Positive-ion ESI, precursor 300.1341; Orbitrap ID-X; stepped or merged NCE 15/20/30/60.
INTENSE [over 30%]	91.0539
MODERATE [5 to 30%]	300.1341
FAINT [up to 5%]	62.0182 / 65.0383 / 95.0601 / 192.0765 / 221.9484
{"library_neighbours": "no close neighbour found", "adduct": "[M+H]+", "candidate_formulas": "C16H17N3O3 (-0.6 ppm), C9H17N9OS (-2.9 ppm), C10H18N7O2P (+2.9 ppm), C9H23ClN5O2P (-3.2 ppm), C11H20F3N3OS (-3.7 ppm); 16 CHNOPSFCl formulas within 5 ppm", "formula": "C16H17N3O3", "smiles": "Cc1cc(C(=O)N(CCC(=O)O)Cc2ccccc2)ncn1"}
